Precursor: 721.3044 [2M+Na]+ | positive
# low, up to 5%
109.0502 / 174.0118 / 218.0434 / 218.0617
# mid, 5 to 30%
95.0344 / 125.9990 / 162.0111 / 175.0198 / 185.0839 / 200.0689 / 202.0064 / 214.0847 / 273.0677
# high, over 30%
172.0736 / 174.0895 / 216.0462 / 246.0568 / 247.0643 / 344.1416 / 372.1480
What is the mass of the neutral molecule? 349.1572
Deduce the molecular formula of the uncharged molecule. C16H23N5O2S
Major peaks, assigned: 216.0462 C10H11NNaOS+, 174.0895 C9H13NNaO+, 172.0736 C9H11NNaO+, 125.9990 C3H5NNaOS+, 109.0502 C4H5N4+
Any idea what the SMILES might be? COc1ccccc1CN(C)C(=O)CSc1nnnn1CC(C)C
What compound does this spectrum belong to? N-[(2-methoxyphenyl)methyl]-N-methyl-2-{[1-(2-methylpropyl)-1H-1,2,3,4-tetrazol-5-yl]sulfanyl}acetamide
MS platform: Bruker timsTOF Pro 2
Which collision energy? 60 eV
Collision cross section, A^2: 266.8
